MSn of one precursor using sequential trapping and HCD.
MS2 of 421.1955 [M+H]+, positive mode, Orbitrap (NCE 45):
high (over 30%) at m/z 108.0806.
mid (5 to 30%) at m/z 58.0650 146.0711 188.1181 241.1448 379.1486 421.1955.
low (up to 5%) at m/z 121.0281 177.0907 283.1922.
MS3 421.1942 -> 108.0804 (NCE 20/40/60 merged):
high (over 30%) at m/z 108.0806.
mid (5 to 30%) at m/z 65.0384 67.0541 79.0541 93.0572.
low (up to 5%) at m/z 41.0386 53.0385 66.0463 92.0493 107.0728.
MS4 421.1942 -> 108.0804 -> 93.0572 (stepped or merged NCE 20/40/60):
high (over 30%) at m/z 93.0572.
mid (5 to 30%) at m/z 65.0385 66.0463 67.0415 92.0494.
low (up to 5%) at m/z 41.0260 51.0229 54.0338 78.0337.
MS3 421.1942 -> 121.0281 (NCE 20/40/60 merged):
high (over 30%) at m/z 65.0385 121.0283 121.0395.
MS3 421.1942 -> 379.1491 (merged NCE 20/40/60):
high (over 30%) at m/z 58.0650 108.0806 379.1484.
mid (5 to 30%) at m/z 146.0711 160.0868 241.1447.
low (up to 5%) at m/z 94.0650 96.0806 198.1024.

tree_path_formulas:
C20H24F3N6O+ -(C13H14F3N5O)-> C7H10N+ -(CH3)-> C6H7N+
C20H24F3N6O+ -(C3H6)-> C17H18F3N6O+
formula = C20H23F3N6O
smiles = CC(C)n1c(N2CC3CN(Cc4nnc(C(F)(F)F)o4)CC3C2)nc2ccccc21
